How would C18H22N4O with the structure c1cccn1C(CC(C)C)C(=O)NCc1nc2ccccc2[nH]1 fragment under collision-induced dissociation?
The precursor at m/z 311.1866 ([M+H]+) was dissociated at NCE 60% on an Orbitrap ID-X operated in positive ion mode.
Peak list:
{"MZ": [43.054, 80.049, 94.065, 131.060, 136.111],
 "RelativeIntensity": [58, 999, 400, 624, 118],
 "ion": ["C3H7+", "C5H6N+", "C6H8N+", "C8H7N2+", "C9H14N+"]}
